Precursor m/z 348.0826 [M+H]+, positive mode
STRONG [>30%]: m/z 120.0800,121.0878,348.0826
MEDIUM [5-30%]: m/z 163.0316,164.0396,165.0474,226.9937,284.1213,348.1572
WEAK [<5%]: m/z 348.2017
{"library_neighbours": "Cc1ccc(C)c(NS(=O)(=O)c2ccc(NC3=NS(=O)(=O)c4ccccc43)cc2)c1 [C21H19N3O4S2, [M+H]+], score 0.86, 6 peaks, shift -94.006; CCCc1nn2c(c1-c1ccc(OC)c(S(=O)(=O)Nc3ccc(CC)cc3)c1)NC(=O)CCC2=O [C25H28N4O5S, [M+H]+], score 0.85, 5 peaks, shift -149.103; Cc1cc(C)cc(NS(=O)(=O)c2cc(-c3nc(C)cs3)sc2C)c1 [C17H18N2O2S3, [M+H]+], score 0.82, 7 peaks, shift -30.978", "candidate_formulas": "C21H11F2NO2 (-1.3 ppm), C16H17N3O2S2 (-2.6 ppm), C8H16ClF2N7O2S (+3.0 ppm), C14H8F3N7O (+3.1 ppm), C13H18NO8P (-4.8 ppm); 48 CHNOPSFCl formulas within 5 ppm", "formula": "C16H17N3O2S2", "rdbe": "10", "smiles": "CCc1ccc(NS(=O)(=O)c2cc(-c3ccn[nH]3)sc2C)cc1", "name": "N-(4-ethylphenyl)-2-methyl-5-(1H-pyrazol-5-yl)thiophene-3-sulfonamide", "instrument": "Orbitrap ID-X", "collision_energy": "20% (normalized)"}
